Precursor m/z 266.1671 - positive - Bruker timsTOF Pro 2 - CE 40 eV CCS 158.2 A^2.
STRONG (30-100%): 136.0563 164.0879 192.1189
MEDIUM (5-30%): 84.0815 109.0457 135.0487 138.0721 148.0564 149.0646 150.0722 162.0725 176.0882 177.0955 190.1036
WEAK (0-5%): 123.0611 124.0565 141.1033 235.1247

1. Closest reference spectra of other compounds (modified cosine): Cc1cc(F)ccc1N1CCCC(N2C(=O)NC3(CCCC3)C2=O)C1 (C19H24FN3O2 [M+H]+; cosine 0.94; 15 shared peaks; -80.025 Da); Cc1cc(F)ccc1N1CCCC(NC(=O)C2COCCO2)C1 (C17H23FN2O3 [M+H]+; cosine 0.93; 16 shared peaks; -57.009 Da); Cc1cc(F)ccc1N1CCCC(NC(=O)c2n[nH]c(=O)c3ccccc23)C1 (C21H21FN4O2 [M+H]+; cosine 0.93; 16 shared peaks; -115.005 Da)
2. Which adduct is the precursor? [M+H]+
3. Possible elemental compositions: C11H21F2N3O2 (-1.4 ppm), C14H20FN3O (+3.0 ppm), C13H25ClFNO (-3.9 ppm), C9H23N5O2S (+9.7 ppm), C11H24FN3OS (-9.8 ppm); 10 CHNOPSFCl formulas within 10 ppm
4. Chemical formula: C14H20FN3O
5. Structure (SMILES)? CNC(=O)NC1CCCN(c2ccc(F)cc2C)C1
